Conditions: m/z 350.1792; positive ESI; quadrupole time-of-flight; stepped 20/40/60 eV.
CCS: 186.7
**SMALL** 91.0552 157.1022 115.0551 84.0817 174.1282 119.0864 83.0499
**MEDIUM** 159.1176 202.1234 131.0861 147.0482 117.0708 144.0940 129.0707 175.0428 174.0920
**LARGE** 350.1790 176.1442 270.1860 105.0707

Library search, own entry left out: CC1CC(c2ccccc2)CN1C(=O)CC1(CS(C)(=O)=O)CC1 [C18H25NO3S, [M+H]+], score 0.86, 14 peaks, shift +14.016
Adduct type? [M+H]+
Elemental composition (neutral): C19H27NO3S
Fragmentation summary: 270.1860 C18H24NO+, 176.1442 C12H18N+, 105.0707 C8H9+
Translate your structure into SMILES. Cc1ccccc1C1CCN(C(=O)CC2(CS(C)(=O)=O)CC2)CC1
Compound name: 2-[1-(methanesulfonylmethyl)cyclopropyl]-1-[4-(2-methylphenyl)piperidin-1-yl]ethan-1-one
